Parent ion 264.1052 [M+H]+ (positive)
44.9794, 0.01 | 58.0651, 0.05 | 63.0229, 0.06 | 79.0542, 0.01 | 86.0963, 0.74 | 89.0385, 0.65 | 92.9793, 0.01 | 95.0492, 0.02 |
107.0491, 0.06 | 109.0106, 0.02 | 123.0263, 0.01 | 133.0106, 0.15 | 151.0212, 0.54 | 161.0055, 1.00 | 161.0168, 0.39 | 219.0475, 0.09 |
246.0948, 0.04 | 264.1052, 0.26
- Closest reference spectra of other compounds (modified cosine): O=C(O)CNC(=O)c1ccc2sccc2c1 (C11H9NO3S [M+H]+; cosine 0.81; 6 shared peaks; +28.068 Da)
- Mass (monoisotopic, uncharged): 263.0980
- Formulas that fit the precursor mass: C14H17NO2S (-0.3 ppm), C8H16F3NO5 (-0.5 ppm), C7H17N7S2 (-2.9 ppm), C9H18ClN5S (+3.0 ppm); 8 CHNOPSFCl formulas within 5 ppm
- Give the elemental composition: C14H17NO2S
- Parent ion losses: H2O (water) to 246.0948; C2H7N (dimethylamine or ethylamine) to 219.0475
- Can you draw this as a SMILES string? c12ccsc1ccc(C(=O)N(CC)CC(C)O)c2
- Instrument: Orbitrap ID-X, MSn scans merged into one pseudo-MS2
- Collision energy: stepped or merged NCE 15/20/30/40/60
